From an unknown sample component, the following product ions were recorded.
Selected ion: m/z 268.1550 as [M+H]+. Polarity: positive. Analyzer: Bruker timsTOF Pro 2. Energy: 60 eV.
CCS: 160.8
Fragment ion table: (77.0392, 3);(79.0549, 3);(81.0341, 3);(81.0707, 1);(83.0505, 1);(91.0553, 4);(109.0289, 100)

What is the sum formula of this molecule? C14H21NO4. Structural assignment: Cc1occc1C(=O)NC(CCO)C1CCOCC1. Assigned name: N-[3-hydroxy-1-(oxan-4-yl)propyl]-2-methylfuran-3-carboxamide.
